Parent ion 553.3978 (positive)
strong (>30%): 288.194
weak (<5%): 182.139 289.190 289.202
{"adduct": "[2M+Na]+", "formula": "C16H27NO2", "fragments": "288.194 C16H27NNaO2+", "instrument": "Bruker timsTOF Pro 2", "collision_energy": "60 eV", "ccs": "248.4"}
